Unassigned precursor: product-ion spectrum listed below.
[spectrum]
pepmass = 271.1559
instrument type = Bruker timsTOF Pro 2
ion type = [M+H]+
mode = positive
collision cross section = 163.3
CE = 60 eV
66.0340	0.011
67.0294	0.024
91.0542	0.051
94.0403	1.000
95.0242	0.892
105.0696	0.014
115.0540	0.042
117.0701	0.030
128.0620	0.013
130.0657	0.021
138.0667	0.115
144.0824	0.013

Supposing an [M+H]+ ion, M works out to 271.1559 - 1.0073 = 270.1486 Da.
Mass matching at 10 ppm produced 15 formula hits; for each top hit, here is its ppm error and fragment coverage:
C7H20ClFN8 +1.0 ppm, 47%
C15H18N4O +2.1 ppm, 100%
C12H19FN4O2 -2.1 ppm, 97%
C13H23N2O2P -4.0 ppm, 46%
C8H15FN10 +7.8 ppm, 55%
Tied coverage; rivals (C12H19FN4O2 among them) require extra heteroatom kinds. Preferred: C15H18N4O, +2.1 ppm, RDBE 9.
Assign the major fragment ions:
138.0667 C6H8N3O+, loss of C9H11N
117.0701 C9H9+, loss of C6H10N4O
115.0540 C9H7+, loss of C6H12N4O
95.0242 C4H3N2O+, loss of C11H16N2
94.0403 C4H4N3+, loss of C11H15NO
91.0542 C7H7+, loss of C8H12N4O; benzyl/tropylium
For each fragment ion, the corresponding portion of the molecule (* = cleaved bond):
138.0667 *CCNC(=O)c1cc[nH]n1
117.0701 *CCc1ccccc1C*
115.0540 *CCc1ccccc1C*
95.0242 *C(=O)c1cc[nH]n1
Solution: N-[2-(1,2,3,4-tetrahydroisoquinolin-2-yl)ethyl]-1H-pyrazole-3-carboxamide (C15H18N4O), SMILES O=C(NCCN1CCc2ccccc2C1)c1cc[nH]n1.
